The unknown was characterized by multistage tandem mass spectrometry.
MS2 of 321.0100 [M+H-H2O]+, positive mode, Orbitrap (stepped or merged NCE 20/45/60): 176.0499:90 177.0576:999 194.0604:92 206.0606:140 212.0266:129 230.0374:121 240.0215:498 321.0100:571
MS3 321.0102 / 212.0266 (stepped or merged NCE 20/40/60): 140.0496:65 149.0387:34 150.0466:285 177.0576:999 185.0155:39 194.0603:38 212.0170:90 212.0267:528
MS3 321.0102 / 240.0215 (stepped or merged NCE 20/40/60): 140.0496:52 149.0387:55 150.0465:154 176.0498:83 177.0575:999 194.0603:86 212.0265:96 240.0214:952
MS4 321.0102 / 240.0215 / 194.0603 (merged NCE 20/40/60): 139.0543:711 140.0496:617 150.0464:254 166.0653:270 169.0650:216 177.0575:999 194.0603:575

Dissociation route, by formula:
C14H10ClN2O3S+, minus CH3NO3S gives C13H7ClN+
C14H10ClN2O3S+, minus H3NO2S gives C14H7ClNO+
1. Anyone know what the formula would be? C14H11ClN2O4S
2. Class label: Isoindolines
3. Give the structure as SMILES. NS(=O)(=O)c1cc(C2(O)NC(=O)c3ccccc32)ccc1Cl
4. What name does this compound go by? chlorthalidone
